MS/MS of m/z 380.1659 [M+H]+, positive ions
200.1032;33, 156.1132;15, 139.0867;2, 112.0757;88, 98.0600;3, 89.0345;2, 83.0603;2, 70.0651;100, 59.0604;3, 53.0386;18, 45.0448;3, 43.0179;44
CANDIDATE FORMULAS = C14H25N3O9 (-1.2 ppm), C13H20F3N7O3 (+1.7 ppm), C17H28Cl2FN3O (-1.9 ppm); 42 CHNOPSFCl formulas within 5 ppm
FORMULA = C14H25N3O9
FRAGMENTS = 112.0757 C6H10NO+, 70.0651 C4H8N+, 43.0179 C2H3O+
GROUPS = carboxylic acid, alcohol, primary amine
SMILES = CC1OC(OC2C(O)C(O)C(O)C(O)C2O)C(N)CC1N=C(N)C(=O)O
NAME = Kasuminl
INSTRUMENT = Orbitrap ID-X, MSn scans merged into one pseudo-MS2
COLLISION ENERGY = merged NCE 15/20/40/60
